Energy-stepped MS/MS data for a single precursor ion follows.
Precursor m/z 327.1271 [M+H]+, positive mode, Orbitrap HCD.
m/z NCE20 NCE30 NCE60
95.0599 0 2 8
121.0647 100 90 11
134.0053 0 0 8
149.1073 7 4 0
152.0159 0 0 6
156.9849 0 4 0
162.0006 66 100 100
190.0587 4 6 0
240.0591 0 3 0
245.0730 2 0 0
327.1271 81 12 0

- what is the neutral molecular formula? C17H18N4OS
- Structure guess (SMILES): Cn1cc(C2CCCN(C(=O)c3ccc4ncsc4c3)C2)cn1
